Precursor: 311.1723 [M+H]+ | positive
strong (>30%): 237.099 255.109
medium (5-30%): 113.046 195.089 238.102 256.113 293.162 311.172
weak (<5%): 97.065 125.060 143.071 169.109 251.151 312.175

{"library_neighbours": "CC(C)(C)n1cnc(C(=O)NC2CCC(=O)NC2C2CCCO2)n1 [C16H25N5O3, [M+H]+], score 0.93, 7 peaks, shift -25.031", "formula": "C14H22N4O4", "smiles": "CC(C)(C)n1cnc(C(=O)NC2(CC(=O)O)CCCOC2)n1", "instrument": "Bruker timsTOF Pro 2", "collision_energy": "20 eV", "ccs": "175.4"}
